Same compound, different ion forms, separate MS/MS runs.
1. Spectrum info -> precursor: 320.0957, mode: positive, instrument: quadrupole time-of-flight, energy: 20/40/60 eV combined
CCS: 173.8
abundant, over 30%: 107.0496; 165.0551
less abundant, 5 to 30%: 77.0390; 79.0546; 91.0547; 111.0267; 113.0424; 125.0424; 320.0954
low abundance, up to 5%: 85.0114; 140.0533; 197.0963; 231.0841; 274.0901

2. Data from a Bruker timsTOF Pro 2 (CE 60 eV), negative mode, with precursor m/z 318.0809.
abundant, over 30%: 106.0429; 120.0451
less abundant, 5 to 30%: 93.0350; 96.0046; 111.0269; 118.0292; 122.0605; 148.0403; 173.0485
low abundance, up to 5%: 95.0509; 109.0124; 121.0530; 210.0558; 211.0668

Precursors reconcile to 319.0884 from 320.0957 as [M+H]+; 319.0882 from 318.0809 as [M-H]-.
Q: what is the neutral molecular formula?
C16H17NO4S
Can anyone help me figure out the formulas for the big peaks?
from the [M-H]- precursor, 148.0403 C8H6NO2-; 120.0451 C7H6NO-; 106.0429 C7H6O-; 96.0046 C5H4S-; 93.0350 C6H5O-
Best-matching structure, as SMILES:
CC(C(=O)NCc1cccc(OCC(=O)O)c1)c1cccs1
